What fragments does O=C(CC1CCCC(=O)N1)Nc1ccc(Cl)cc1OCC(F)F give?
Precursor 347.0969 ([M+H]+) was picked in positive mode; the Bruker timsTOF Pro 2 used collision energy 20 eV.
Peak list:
98.060 = 1.00, 140.071 = 0.83, 208.034 = 0.39, 250.044 = 0.10, 329.088 = 0.03, 347.098 = 0.99
